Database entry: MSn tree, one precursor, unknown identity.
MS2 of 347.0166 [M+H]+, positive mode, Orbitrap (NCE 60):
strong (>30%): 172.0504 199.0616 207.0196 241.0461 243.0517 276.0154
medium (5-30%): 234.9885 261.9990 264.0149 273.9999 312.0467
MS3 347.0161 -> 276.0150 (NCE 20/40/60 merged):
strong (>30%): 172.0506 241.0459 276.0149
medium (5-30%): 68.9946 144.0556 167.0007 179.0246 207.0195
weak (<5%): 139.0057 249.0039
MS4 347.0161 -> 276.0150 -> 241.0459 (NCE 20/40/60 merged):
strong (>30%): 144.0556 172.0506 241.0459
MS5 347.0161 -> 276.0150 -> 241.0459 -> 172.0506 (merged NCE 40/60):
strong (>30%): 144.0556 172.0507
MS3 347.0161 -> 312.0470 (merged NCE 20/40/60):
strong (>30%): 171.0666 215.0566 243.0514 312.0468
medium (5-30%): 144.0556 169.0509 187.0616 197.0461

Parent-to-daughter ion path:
C12H7ClF3N4O3+ -(Cl)-> C12H7F3N4O3+
Question: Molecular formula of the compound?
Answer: C12H6ClF3N4O3
Question: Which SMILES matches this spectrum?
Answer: O=C(O)c1cnn(-c2nc3cc(OC(F)(F)F)c(Cl)cc3[nH]2)c1
